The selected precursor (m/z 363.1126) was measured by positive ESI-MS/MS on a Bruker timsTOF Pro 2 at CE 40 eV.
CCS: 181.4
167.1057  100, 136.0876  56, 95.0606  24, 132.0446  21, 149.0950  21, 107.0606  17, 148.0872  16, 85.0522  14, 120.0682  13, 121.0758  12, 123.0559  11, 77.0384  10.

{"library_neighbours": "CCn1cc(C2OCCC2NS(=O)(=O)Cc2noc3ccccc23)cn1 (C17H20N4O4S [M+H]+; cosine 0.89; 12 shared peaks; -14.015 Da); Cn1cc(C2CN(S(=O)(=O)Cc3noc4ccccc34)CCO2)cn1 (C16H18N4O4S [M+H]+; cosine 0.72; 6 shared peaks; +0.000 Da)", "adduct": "[M+H]+", "formula": "C16H18N4O4S", "fragments": "148.0872 C8H10N3+; 136.0876 C7H10N3+; 132.0446 C8H6NO+; 123.0559 C6H7N2O+; 121.0758 C7H9N2+; 120.0682 C7H8N2+; 107.0606 C6H7N2+; 95.0606 C5H7N2+", "diagnostic_ions": "77.0384 = phenyl", "name": "1-(1,2-benzoxazol-3-yl)-N-[(2R,3S)-2-(1-methyl-1H-pyrazol-4-yl)oxolan-3-yl]methanesulfonamide", "smiles": "Cn1cc(C2OCCC2NS(=O)(=O)Cc2noc3ccccc23)cn1"}
